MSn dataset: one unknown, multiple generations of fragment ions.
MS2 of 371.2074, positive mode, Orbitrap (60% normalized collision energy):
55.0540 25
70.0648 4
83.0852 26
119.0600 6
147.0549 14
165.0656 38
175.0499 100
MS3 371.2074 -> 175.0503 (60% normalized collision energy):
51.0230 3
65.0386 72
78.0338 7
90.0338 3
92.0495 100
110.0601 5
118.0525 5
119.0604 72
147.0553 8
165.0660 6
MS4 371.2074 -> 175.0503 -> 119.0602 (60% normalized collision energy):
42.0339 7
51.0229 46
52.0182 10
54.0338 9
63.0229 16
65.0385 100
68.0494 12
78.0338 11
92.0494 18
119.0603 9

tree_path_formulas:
C20H27N4O3+ -(C11H20N2O)-> C9H7N2O2+ -(C2O2)-> C7H7N2+
Question: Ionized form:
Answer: [M+H]+
Question: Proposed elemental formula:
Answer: C20H26N4O3
Question: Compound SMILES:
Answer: Cn1c(=O)[nH]c2ccc(C(=O)NC3CCN(C(=O)C4CCCCC4)C3)cc21
